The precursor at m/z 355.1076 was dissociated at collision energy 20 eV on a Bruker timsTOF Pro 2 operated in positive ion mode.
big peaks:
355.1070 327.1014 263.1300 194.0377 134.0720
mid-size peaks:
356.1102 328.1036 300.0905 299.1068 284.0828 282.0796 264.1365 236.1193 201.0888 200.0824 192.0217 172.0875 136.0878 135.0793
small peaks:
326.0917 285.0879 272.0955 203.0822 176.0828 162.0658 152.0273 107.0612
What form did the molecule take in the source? [M+H]+
Candidate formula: C17H15ClN6O
Suggested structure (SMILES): Cc1c(C(=O)N2CCc3cncnc3C2)nnn1-c1cccc(Cl)c1
